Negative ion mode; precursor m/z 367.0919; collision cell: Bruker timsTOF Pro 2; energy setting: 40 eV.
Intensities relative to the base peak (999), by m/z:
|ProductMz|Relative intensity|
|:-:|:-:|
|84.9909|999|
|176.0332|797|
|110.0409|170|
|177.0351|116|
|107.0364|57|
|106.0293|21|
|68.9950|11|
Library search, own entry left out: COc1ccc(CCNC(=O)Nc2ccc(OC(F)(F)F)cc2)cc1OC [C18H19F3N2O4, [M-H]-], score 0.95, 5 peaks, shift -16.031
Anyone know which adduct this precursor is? [M-H]-
neutral_monoisotopic_mass: 368.0984
Formula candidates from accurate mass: C14H16F4N2O5 (-1.0 ppm), C17H15F3N2O4 (+2.1 ppm), C9H19F3N4O6S (+3.9 ppm); 137 CHNOPSFCl formulas within 10 ppm
What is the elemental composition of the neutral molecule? C17H15F3N2O4
Exercise: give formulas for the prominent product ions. 176.0332 C7H5F3NO-, 84.9909 CF3O-
Please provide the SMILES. c1cc(OC(F)(F)F)ccc1NC(=O)NCCc1ccc2c(c1)OCO2
